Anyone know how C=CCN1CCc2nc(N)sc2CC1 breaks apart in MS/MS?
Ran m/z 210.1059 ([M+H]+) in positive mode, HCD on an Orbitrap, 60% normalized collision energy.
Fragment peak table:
41.0384 <131>[C3H5+]  82.0647 <112>[C5H8N+]  84.0804 <231>[C5H10N+]  100.0211 <220>  127.0320 <1000>[C5H7N2S+]  139.0321 <123>[C6H7N2S+]  141.0477 <226>[C6H9N2S+]  142.0556 <116>[C6H10N2S+]
